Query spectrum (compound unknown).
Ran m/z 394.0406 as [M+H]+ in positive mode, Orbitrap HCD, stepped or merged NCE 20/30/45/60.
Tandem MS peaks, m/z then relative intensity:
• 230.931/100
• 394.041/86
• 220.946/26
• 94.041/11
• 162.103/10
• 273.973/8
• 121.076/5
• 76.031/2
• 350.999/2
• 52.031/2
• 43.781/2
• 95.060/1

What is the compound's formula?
C16H16IN3O
Structure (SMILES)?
O=C(c1cccc(I)c1)N1CCN(c2ccccn2)CC1
Name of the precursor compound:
1-(3-iodobenzoyl)-4-pyridin-2-ylpiperazine
